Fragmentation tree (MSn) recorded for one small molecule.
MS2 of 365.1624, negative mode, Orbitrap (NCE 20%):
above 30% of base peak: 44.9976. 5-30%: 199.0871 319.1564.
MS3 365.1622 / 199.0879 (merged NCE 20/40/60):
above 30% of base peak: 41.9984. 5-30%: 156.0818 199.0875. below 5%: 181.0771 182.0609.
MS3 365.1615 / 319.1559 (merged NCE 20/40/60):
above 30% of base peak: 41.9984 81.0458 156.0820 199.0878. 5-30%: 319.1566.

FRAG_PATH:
C20H21N4O3-, minus C8H10N2O2 gives C12H11N2O-
C20H21N4O3-, minus CH2O2 gives C19H19N4O-
{"adduct": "[M+HCOO]-", "formula": "C19H20N4O", "smiles": "O=C(NCc1cccc2ccccc12)NC1CCn2nccc2C1"}
